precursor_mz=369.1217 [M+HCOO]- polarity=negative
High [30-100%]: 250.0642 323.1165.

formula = C16H21ClN2O3
fragments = 323.1165 C16H20ClN2O3-, 250.0642 C13H13ClNO2-
groups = amide; alcohol; benzene ring; piperidine; aryl chloride
smiles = c1(Cl)ccc(C(=O)N2CCCC(O)(CC(=O)NC)C2)c(C)c1
instrument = Bruker timsTOF Pro 2
collision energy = 20 eV
ccs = 182.6
